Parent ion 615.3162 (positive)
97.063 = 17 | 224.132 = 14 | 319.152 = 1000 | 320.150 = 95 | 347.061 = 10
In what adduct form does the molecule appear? [2M+Na]+. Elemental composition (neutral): C17H20N4O. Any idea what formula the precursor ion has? C34H40N8NaO2+. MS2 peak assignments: 319.152 C17H20N4NaO+. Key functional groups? amide; benzene ring. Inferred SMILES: O=C(NCc1nnc2n1CCC2)C1CCCc2ccccc21. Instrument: Bruker timsTOF Pro 2. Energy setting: 20/40/60 eV combined. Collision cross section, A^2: 251.3.
